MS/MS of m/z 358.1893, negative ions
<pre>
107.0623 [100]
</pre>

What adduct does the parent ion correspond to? [M-H]-
Possible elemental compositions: C18H25N5O3 (+2.3 ppm), C13H31F2N5S2 (-6.5 ppm), C15H31F2NO4S (+6.7 ppm); 39 CHNOPSFCl formulas within 10 ppm
Which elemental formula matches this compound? C18H25N5O3
Connectivity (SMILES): C1(C(NC(=O)Nc2ccncc2C)c2nc(C(C)C)no2)CCOCC1
Instrument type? Bruker timsTOF Pro 2
CE: 60 eV
Collision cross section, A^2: 197.5
